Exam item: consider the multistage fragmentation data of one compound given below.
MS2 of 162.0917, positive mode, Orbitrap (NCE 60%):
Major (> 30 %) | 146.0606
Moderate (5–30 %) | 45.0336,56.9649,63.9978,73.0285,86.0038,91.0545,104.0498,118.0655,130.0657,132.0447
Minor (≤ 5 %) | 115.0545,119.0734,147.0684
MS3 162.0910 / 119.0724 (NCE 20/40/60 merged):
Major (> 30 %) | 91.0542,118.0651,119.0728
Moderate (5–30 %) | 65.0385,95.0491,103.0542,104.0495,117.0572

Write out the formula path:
C10H12NO+, minus C2H3O gives C8H9N+
1. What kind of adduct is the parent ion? [M+H-2H2O]+
2. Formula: C10H15NO3
3. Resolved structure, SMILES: O=C(O)C1CC(=O)N(C2CCCC2)C1
